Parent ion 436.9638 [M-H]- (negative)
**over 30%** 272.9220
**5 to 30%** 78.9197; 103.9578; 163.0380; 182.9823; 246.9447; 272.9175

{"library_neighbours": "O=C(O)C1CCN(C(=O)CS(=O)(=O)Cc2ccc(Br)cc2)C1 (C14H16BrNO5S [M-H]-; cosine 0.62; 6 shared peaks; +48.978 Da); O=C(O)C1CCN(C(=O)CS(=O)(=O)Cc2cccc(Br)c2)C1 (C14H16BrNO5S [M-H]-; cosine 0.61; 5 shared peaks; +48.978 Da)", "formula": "C17H15BrN2O3S2", "fragments": "272.9220 C9H6BrO3S-, 246.9447 C8H8BrO2S-, 103.9578 C2O3S-, 78.9197 Br-", "smiles": "Cc1cccc2sc(NC(=O)CS(=O)(=O)Cc3cccc(Br)c3)nc12", "instrument": "Bruker timsTOF Pro 2", "collision_energy": "20/40/60 eV combined", "ccs": "192.2"}
